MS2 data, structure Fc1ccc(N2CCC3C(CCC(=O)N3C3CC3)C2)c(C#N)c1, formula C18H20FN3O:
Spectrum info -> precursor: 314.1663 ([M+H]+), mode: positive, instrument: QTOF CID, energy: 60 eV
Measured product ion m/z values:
79.054=3 / 100.018=10 / 120.025=38 / 134.041=3 / 147.036=100 / 149.051=4 / 160.043=5 / 173.054=4 / 175.067=4 / 185.063=5 / 186.064=4 / 187.067=4 / 199.068=13 / 200.075=15 / 213.083=4 / 215.098=5
CCS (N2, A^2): 166.6
